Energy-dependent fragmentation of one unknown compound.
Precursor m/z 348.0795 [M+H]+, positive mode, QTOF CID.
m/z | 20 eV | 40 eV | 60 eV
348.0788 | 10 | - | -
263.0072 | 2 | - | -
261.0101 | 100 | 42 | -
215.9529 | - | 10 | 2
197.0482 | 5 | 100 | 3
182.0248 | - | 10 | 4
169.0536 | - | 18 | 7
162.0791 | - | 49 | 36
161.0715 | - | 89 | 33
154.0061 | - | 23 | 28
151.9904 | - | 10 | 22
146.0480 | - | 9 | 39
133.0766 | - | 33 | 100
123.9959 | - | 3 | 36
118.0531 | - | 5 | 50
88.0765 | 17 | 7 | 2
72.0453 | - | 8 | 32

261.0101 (C9H10ClN2O3S+) dominates at low energy and 133.0766 (C8H9N2+) at high energy.
1. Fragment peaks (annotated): 261.0101 C9H10ClN2O3S+, 197.0482 C9H10ClN2O+, 161.0715 C9H9N2O+, 154.0061 C7H5ClNO+, 151.9904 C7H3ClNO+, 133.0766 C8H9N2+, 88.0765 C4H10NO+, 72.0453 C3H6NO+
2. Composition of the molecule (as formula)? C13H18ClN3O4S
3. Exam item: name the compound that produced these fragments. 2-chloro-4-{[(3-methoxyazetidin-1-yl)sulfonyl]amino}-N,N-dimethylbenzamide
4. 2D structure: C(=O)(c1ccc(NS(=O)(=O)N2CC(OC)C2)cc1Cl)N(C)C
